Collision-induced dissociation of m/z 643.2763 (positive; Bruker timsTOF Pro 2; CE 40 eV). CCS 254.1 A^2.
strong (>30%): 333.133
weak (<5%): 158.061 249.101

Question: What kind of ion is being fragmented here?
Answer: [2M+Na]+
Question: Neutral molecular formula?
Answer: C17H18N4O2
Question: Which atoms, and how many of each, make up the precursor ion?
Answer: C34H36N8NaO4+
Question: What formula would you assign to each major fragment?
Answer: 333.133 C17H18N4NaO2+, 249.101 C14H14N2NaO+
Question: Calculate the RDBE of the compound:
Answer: 11
Question: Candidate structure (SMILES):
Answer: Cc1nc(C2(NC(=O)c3cccc4c3ccn4C)CCC2)no1
